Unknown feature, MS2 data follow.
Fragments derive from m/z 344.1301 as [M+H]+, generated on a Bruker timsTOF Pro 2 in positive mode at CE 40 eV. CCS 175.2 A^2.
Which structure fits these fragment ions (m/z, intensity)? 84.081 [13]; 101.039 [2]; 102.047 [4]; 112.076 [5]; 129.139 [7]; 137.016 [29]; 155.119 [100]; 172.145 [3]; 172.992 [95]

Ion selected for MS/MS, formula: C16H24Cl2N3O+. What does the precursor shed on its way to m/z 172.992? C8H17N3O. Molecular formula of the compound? C16H23Cl2N3O. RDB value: 6. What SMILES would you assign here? CC(NC(=O)N1CCC(CN(C)C)C1)c1ccc(Cl)cc1Cl.
